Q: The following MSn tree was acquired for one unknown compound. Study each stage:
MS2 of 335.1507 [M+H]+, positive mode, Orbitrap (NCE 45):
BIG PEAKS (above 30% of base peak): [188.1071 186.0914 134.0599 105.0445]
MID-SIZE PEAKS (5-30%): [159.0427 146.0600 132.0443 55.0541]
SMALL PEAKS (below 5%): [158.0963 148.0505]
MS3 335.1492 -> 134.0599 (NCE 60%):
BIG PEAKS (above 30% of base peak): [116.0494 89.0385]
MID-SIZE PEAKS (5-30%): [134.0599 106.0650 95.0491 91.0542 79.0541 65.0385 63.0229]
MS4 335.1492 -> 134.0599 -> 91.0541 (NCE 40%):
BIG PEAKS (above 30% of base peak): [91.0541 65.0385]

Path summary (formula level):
C19H19N4O2+ -(C11H11N3O)-> C8H8NO+ -(CHNO)-> C7H7+
{"formula": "C19H18N4O2", "smiles": "CC(C)C(c1nc(-c2cccnc2)no1)N1Cc2ccccc2C1=O"}
